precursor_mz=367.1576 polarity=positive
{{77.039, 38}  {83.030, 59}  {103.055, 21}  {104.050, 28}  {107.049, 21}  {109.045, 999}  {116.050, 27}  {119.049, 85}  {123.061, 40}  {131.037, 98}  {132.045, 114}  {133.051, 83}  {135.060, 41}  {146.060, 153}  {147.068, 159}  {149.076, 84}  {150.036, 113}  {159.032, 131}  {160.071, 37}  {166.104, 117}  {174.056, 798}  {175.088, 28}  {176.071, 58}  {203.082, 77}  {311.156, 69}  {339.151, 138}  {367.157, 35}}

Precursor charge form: [M+H]+
What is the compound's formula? C20H19FN4O2
Peak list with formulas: 166.104 C10H13FN+; 149.076 C10H10F+; 135.060 C9H8F+; 133.051 C6H5N4+; 109.045 C7H6F+
Indicative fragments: 109.045 = fluorobenzyl
RDB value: 13
Report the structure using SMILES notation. COc1cccc(-n2cc(C(=O)N3CC(C)(c4ccccc4F)C3)nn2)c1
Which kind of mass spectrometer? Bruker timsTOF Pro 2
Energy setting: 20/40/60 eV combined
Collision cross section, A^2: 192.2
